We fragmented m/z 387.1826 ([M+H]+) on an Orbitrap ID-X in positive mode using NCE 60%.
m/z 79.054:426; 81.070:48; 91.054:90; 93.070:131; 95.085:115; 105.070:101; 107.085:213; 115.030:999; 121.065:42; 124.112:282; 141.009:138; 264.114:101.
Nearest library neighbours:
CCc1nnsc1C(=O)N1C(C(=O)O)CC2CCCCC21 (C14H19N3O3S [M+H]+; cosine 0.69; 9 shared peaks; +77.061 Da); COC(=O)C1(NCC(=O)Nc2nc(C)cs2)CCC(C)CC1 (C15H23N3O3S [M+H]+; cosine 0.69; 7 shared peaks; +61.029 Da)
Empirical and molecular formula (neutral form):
C20H23FN4O3
Assign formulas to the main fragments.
124.112 C8H14N+, 115.030 C4H4FN2O+, 79.054 C6H7+
Please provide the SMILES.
COc1cccc(NC(=O)N2CC3CCCC3(COc3ncc(F)cn3)C2)c1
